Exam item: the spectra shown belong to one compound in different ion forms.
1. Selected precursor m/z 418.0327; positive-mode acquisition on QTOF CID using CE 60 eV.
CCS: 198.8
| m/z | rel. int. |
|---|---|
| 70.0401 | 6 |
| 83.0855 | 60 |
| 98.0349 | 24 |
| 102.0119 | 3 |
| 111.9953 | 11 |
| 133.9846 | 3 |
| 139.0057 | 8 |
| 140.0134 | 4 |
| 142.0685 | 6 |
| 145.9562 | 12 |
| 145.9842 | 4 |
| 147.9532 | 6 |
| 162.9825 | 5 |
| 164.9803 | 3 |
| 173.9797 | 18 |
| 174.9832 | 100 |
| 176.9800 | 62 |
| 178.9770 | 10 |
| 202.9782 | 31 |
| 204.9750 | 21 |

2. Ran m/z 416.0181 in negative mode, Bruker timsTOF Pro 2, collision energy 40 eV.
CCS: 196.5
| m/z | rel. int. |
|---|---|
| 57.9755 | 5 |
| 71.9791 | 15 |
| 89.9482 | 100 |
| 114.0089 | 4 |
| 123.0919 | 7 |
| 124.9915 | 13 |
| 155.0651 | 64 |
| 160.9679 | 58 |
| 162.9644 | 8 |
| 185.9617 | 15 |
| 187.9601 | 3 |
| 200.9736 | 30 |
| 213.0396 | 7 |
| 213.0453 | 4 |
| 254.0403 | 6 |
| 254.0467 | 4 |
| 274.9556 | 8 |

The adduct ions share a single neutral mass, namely 417.0254 from 418.0327 as [M+H]+, 417.0254 from 416.0181 as [M-H]-.
formula: C15H17Cl2N5OS2
fragments: from the [M-H]- precursor, 160.9679 C5H3Cl2N2-; 124.9915 C5H2ClN2-; 57.9755 CNS-
smiles: O=C(CSc1nnc(NC2CCCCC2)s1)Nc1ncc(Cl)cc1Cl
name: 2-{[5-(cyclohexylamino)-1,3,4-thiadiazol-2-yl]sulfanyl}-N-(3,5-dichloropyridin-2-yl)acetamide
